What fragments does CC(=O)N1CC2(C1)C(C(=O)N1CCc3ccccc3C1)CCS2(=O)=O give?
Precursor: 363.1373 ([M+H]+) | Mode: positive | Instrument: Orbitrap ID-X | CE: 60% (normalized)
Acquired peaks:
67.0539|116
94.0648|141 C6H8N+
96.0441|501 C5H6NO+
97.0519|130 C5H7NO+
105.0696|147 C8H9+
108.0441|200 C6H6NO+
110.0597|404 C6H8NO+
117.0696|323 C9H9+
122.0597|328 C7H8NO+
125.0832|340 C7H11NO+
132.0805|999 C9H10N+
134.0962|622 C9H12N+
